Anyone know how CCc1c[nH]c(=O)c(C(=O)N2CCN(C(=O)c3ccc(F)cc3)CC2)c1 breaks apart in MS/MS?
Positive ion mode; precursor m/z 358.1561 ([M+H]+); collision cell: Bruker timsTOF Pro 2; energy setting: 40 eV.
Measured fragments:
mass/charge,abundance
95.0295,4
122.0609,11
123.0249,29
150.0558,100
209.1092,3
CCS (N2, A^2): 183.2
